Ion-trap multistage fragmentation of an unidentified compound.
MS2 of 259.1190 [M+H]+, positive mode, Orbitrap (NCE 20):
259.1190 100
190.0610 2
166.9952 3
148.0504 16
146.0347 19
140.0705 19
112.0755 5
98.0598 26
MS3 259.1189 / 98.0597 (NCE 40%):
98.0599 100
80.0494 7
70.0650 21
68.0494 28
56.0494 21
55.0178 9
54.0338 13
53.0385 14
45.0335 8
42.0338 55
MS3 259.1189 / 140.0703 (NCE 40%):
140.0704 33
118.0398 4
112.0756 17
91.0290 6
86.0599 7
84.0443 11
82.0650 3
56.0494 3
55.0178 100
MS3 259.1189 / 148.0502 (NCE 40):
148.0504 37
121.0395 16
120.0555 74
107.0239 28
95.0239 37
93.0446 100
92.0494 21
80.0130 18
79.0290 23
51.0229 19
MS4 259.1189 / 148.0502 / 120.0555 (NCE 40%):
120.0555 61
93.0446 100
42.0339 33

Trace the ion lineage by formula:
C13H15N4O2+, minus C8H7N3O gives C5H8NO+
C13H15N4O2+, minus C6H5N3 gives C7H10NO2+
C13H15N4O2+, minus C6H9NO gives C7H6N3O+, minus CO gives C6H6N3+
Which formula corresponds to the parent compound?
C13H14N4O2
Structure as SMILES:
O1CCN(C(=O)c2cnn3ccncc23)C2(CC2)C1
